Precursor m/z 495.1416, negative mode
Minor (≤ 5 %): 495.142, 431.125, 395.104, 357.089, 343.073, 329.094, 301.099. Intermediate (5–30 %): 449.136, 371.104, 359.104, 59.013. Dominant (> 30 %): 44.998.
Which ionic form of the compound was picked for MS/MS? [M+HCOO]-
Mass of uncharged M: 450.1445
Formulas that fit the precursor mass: C23H27ClO7 (-2.5 ppm), C22H27FN2O3S2 (-2.9 ppm), C17H24F6N2O3S (+4.9 ppm); 140 CHNOPSFCl formulas within 5 ppm
State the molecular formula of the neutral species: C23H27ClO7
Which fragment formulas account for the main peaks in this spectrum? 449.136 C23H26ClO7-, 371.104 C21H20ClO4-, 359.104 C20H20ClO4-
Structure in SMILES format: c1(Cc2cc(C3OC(CO)C(O)C(O)C3O)ccc2Cl)ccc(OC2CCOC2)cc1
Known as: Empagliflozin
Instrument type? Orbitrap ID-X, MSn scans merged into one pseudo-MS2
CE: stepped or merged NCE 20/30/40/60
